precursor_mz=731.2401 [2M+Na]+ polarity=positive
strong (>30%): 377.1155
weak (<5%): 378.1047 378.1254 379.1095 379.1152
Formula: C16H22N2O5S
Instrument: Bruker timsTOF Pro 2
Collision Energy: stepped 20/40/60 eV
Ccs: 256.6
